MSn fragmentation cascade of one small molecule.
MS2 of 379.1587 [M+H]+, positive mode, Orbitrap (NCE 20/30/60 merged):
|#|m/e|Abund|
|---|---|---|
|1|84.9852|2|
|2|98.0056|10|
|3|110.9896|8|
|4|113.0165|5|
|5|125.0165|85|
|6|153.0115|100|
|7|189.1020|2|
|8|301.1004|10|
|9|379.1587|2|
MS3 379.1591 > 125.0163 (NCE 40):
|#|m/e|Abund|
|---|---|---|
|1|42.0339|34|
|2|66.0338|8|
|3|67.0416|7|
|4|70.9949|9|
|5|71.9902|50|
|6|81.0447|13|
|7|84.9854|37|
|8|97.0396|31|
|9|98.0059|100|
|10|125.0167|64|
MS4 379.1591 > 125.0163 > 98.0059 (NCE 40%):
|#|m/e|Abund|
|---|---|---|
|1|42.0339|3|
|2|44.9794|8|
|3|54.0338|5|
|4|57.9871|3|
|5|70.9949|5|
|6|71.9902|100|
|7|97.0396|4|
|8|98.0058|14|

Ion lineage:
C21H23N4OS+ -(C16H18N2O)-> C5H5N2S+ -(CHN)-> C4H4NS+
Question: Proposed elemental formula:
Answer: C21H22N4OS
Question: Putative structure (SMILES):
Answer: N#Cc1c2c(c3c(c1NC(=O)CSc1ncccn1)CCCC3)CCCC2
